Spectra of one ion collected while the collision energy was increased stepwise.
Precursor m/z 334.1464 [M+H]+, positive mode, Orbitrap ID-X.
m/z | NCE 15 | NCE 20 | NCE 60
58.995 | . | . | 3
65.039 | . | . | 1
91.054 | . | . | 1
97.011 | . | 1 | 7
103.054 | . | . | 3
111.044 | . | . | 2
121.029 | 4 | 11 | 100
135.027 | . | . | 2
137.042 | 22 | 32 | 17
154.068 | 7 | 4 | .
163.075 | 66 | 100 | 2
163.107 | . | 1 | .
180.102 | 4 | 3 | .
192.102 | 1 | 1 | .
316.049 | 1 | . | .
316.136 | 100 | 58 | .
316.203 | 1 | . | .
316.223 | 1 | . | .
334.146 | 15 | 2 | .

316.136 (C18H22NO2S+) is most intense at low collision energy but is overtaken by 121.029 (C7H5O2+) at high collision energy.
{"formula": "C18H23NO3S", "smiles": "c1sccc1CC(C)(O)CNC(=O)c1ccc(OC(C)C)cc1"}
